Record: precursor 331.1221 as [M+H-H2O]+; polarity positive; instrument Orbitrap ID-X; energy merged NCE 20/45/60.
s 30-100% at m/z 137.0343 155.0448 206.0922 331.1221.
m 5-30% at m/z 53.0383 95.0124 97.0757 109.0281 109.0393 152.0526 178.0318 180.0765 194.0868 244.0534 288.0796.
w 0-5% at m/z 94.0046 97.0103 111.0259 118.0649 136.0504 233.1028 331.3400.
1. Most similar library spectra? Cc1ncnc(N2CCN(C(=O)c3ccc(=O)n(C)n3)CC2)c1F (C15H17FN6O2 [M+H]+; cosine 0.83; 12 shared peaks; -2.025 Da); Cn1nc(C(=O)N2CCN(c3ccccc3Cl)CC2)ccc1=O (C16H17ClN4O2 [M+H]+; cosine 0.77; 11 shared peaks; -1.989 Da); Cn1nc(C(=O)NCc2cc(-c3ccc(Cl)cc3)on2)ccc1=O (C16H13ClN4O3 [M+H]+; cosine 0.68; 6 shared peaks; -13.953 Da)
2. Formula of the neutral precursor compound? C16H20N4O3S
3. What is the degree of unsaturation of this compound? 9
4. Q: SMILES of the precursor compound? Cn1nc(C(=O)N2CCN(CC(O)c3cccs3)CC2)ccc1=O
